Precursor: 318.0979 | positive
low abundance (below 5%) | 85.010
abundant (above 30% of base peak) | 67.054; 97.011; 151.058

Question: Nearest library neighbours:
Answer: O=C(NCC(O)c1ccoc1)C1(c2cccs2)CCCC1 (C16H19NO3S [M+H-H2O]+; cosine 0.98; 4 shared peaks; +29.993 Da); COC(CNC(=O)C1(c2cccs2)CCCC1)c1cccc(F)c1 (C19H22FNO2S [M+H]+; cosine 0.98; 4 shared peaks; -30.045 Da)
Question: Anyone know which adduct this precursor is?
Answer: [M+H]+
Question: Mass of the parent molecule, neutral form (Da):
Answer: 317.0908
Question: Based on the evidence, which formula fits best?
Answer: C17H19NOS2
Question: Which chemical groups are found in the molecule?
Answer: amide, thioether, benzene ring, thiophene
Question: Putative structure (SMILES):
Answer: CSc1ccccc1NC(=O)C1(c2cccs2)CCCC1
Question: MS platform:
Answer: Orbitrap ID-X
Question: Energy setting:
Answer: 60% (normalized)
